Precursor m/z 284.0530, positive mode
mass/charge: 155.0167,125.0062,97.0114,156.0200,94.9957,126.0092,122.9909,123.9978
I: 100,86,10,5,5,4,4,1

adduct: [M+H]+
neutral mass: 283.0449
formula: C11H13N3O2S2
fragments: 155.0167 C7H7O2S+; 125.0062 C6H5OS+; 97.0114 C5H5S+
rdbe: 7
smiles: [nH]1c(CC)nnc1SCc1cc(C(=O)OC)cs1
instrument: Bruker timsTOF Pro 2
collision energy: 40 eV
ccs: 161.1
